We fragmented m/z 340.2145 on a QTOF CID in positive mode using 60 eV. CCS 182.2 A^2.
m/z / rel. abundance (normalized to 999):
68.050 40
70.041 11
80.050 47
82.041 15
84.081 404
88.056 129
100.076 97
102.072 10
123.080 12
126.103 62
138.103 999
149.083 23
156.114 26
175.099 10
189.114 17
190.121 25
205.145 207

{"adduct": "[M+H]+", "neutral_mass": "339.2071", "candidate_formulas": "C16H26FN5O2 (+0.5 ppm), C18H30ClN3O (-1.5 ppm), C19H25N5O (+3.9 ppm), C15H31ClFN3O2 (-4.9 ppm), C19H33NS2 (+5.3 ppm); 20 CHNOPSFCl formulas within 10 ppm", "formula": "C16H26FN5O2", "precursor_ion": "C16H27FN5O2+", "groups": "amide; tertiary amine; morpholine; pyrrolidine", "smiles": "CC(C)(C)c1nc(CN2CC(F)CC2C(=O)N2CCOCC2)n[nH]1"}
